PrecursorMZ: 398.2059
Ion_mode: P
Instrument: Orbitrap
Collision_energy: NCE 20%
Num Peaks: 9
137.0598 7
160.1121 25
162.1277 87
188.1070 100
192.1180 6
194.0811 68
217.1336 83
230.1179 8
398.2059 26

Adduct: [M+H]+
Neutral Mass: 397.2002
Formula: C22H27N3O4
Fragments: 217.1336 C13H17N2O+, 194.0811 C10H12NO3+, 188.1070 C12H14NO+, 162.1277 C11H16N+, 160.1121 C11H14N+
Smiles: COc1cc(CNC(=O)N2CCCC2Cc2ccccc2)ccc1OCC(N)=O
